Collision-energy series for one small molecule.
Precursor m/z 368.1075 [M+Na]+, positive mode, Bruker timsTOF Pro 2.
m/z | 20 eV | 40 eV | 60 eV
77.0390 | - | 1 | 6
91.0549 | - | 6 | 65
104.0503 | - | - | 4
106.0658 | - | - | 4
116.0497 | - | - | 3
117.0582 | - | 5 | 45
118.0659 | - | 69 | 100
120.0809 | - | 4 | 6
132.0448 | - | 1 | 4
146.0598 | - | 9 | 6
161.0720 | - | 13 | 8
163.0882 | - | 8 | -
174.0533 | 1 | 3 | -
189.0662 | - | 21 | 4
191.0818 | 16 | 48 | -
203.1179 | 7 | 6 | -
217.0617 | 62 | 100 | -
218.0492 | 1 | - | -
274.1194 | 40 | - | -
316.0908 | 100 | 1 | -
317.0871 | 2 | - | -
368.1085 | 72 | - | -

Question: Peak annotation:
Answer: 274.1194 C9H21N3NaO3S+; 217.0617 C6H14N2NaO3S+
Question: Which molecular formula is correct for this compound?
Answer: C14H23N3O3S2
Question: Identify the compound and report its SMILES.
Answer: CCC(NC(=O)NC1CCN(S(C)(=O)=O)CC1)c1cccs1
